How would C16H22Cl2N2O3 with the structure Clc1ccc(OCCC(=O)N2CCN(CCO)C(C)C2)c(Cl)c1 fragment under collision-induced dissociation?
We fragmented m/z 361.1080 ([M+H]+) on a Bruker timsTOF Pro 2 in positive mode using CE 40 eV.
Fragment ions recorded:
88.0760 58
124.0762 72
138.0920 69
142.0869 56
145.1344 100
174.9720 46
300.0559 44
CCS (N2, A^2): 181.0
